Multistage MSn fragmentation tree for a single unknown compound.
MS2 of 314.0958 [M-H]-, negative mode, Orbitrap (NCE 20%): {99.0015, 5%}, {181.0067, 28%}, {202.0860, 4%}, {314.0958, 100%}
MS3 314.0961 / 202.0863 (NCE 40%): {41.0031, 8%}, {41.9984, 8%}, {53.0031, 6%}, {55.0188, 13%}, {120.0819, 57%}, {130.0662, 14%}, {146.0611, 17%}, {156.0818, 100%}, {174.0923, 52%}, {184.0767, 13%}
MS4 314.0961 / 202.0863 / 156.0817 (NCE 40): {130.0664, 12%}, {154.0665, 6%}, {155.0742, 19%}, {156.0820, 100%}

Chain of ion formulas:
C16H16N3O2S-, minus C4H4N2S gives C12H12NO2-, minus CH2O2 gives C11H10N-
Neutral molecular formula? C16H17N3O2S. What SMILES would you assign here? Cc1cc(C)ccc1N1CC(C(=O)Nc2nccs2)CC1=O.
